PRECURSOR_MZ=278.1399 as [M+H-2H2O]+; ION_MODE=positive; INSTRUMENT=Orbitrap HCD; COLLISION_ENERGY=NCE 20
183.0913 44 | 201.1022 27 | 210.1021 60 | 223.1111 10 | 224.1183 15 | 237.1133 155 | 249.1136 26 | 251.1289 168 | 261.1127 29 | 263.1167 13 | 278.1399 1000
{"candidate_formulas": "C16H19N5O2 (-0.4 ppm), C8H21ClFN9O (-1.3 ppm), C13H25F2NO3S (+4.6 ppm); 13 CHNOPSFCl formulas within 5 ppm", "formula": "C16H19N5O2", "rdbe": "10", "smiles": "Cc1nn(C)c(C)c1C(=O)NCCn1cc(-c2ccoc2)cn1"}
